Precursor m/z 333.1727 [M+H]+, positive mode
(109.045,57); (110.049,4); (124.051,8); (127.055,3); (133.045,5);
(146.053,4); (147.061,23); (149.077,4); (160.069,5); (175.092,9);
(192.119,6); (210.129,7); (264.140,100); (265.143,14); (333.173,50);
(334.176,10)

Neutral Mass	332.1649
Formula	C17H21FN4O2
Smiles	O=C(CCn1cncn1)N1CCC(CO)(Cc2ccc(F)cc2)C1
Name	1-{3-[(4-fluorophenyl)methyl]-3-(hydroxymethyl)pyrrolidin-1-yl}-3-(1H-1,2,4-triazol-1-yl)propan-1-one
Instrument	Bruker timsTOF Pro 2
Collision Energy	20/40/60 eV combined
Ccs	171.9
